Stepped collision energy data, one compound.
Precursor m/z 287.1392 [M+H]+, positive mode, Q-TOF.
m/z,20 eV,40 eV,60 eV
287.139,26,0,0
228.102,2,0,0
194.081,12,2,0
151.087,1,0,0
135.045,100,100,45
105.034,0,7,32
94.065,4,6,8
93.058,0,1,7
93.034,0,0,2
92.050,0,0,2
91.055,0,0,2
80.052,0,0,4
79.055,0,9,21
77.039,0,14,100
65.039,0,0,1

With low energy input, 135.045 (C8H7O2+) is the prominent product ion; with high energy input, 77.039 (C6H5+) is.
FRAGMENTS	194.081 C10H12NO3+; 135.045 C8H7O2+; 105.034 C7H5O+; 79.055 C6H7+; 77.039 C6H5+
FORMULA	C16H18N2O3
SMILES	N(CCO)(Cc1cccnc1)Cc1cccc2c1OCO2
NAME	2-{[(1,3-dioxaindan-4-yl)methyl][(pyridin-3-yl)methyl]amino}ethan-1-ol
